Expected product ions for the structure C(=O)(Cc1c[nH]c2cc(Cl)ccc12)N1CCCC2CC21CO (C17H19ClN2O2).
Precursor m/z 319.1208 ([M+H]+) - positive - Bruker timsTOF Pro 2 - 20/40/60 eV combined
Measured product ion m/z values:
MINOR: 95.0735 98.0970 101.0391 102.0467 122.0969 259.1002 273.0796
MODERATE: 82.0656 128.0498 128.1074 129.0566 301.1109 319.1210
MAJOR: 110.0968 164.0265
Ion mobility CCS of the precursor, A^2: 174.8
